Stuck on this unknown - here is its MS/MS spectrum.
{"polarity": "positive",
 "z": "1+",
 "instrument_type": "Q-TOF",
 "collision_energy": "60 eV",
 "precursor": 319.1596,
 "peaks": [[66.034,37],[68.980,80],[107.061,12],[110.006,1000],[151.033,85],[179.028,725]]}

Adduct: [M+H]+
Formula: C16H22N4OS
Smiles: Cc1nn(C)c2sc(C(=O)N3CCN(CC4CC4)CC3)cc12
